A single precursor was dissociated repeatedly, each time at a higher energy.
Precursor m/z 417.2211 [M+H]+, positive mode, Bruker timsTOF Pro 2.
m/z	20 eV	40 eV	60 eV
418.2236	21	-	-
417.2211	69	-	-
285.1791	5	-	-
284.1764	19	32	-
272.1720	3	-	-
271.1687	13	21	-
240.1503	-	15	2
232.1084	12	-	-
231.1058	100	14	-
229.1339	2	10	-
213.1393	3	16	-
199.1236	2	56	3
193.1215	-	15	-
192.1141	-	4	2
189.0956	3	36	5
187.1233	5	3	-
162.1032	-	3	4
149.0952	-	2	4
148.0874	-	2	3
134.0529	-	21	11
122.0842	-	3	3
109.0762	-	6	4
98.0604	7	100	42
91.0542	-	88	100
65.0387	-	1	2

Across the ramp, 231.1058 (C9H13F2N4O+) is the base peak at the low end and 91.0542 (C7H7+) at the high end.
{"fragments": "284.1764 C17H22N3O+, 231.1058 C9H13F2N4O+, 189.0956 C7H11F2N4+, 134.0529 C4H6F2N3+, 98.0604 C5H8NO+, 91.0542 C7H7+", "formula": "C21H26F2N6O", "smiles": "n1(Cc2ccccc2)nc(C)c(C2COCCN2Cc2ncnn2CC(F)F)c1C"}
